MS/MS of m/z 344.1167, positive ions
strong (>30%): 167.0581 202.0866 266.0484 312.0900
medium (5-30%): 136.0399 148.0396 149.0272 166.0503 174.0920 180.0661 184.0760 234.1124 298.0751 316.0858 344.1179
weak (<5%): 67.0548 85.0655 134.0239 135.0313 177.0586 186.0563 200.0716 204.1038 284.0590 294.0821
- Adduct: [M+H]+
- From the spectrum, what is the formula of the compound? C15H21NO6S
- What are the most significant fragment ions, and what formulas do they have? 312.0900 C14H18NO5S+, 266.0484 C12H12NO4S+, 167.0581 C8H9NO3+
- Which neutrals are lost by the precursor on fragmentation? CH4O (methanol) to 312.0900
- Elucidated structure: CCOC(CS(=O)(=O)Nc1c(O)cccc1C(=O)OC)C1CC1
- Molecule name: methyl 2-(2-cyclopropyl-2-ethoxyethanesulfonamido)-3-hydroxybenzoate
- MS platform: Bruker timsTOF Pro 2
- Collision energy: 20 eV
- CCS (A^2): 174.5
